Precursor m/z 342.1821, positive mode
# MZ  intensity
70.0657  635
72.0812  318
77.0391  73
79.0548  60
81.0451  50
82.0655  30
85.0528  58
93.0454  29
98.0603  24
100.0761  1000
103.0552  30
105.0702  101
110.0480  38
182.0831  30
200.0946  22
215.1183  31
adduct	[M+H]+
candidate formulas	C14H26F3N3OS (-0.1 ppm), C19H23N3O3 (+2.6 ppm), C9H24FN9O2S (-2.8 ppm), C9H27N9OS2 (-9.3 ppm), C12H28N3O6P (+9.5 ppm); 41 CHNOPSFCl formulas within 10 ppm
formula	C19H23N3O3
fragments	100.0761 C5H10NO+; 72.0812 C4H10N+; 70.0657 C4H8N+
smiles	Cc1cccc(Oc2ncccc2NC(=O)C2CN(C)CCO2)c1C
name	N-[2-(2,3-dimethylphenoxy)pyridin-3-yl]-4-methylmorpholine-2-carboxamide
instrument	Bruker timsTOF Pro 2
collision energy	60 eV
ccs	188.4
